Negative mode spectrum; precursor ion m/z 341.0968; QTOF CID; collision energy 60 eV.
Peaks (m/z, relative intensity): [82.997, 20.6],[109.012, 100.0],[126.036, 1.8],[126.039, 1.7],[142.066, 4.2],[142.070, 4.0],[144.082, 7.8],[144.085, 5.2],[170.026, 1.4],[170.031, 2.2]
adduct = [M-H]-
formula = C18H18N2O3S
smiles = Cc1cccc2c(CC(=O)NC(CC(=O)O)c3cccs3)c[nH]c12
